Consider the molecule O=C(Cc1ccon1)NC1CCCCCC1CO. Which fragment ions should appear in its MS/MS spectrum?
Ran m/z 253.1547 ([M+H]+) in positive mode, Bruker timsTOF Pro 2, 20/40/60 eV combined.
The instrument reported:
65.0392 2 C5H5+
67.0543 26 C5H7+
79.0539 5 C6H7+
81.0700 10 C6H9+
82.0289 40 C4H4NO+
83.0854 4 C6H11+
109.0398 17 C5H5N2O+
109.1016 53 C8H13+
110.0239 100 C5H4NO2+
126.1282 30 C8H16N+
127.0507 75 C5H7N2O2+
128.0346 14
235.1447 73 C13H19N2O2+
253.1547 29 C13H21N2O3+
CCS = 155.7
